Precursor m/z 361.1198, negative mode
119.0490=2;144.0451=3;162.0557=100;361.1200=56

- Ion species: [M-H]-
- Possible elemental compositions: C21H18N2O4 (+1.2 ppm), C18H19FN2O5 (-2.0 ppm), C17H22F3O3P (+3.3 ppm); 108 CHNOPSFCl formulas within 10 ppm
- what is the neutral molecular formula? C21H18N2O4
- Annotate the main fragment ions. 162.0557 C9H8NO2-
- Candidate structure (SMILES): O=C(Nc1ccc(CNC(=O)C2Cc3ccccc3O2)cc1)c1ccco1
- Instrument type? Bruker timsTOF Pro 2
- Energy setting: 20 eV
- CCS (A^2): 194.8
